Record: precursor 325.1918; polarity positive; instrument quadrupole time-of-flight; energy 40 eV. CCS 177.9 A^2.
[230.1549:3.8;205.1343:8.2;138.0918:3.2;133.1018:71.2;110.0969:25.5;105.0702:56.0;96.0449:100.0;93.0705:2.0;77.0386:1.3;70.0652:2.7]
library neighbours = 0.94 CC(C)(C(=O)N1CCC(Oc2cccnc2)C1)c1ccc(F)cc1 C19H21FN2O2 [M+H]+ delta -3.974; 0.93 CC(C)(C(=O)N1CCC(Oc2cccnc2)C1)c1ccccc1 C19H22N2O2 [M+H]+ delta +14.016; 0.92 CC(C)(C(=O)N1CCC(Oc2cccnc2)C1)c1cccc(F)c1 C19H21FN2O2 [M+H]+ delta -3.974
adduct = [M+H]+
formula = C20H24N2O2
fragments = 133.1018 C10H13+; 110.0969 C7H12N+; 96.0449 C5H6NO+
diagnostic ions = 70.0652 = pyrrolinium (proline/pyrrolidine immonium)
rdbe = 10
smiles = Cc1ccccc1C(C)(C)C(=O)N1CCC(Oc2cccnc2)C1
name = 2-methyl-2-(2-methylphenyl)-1-[3-(pyridin-3-yloxy)pyrrolidin-1-yl]propan-1-one
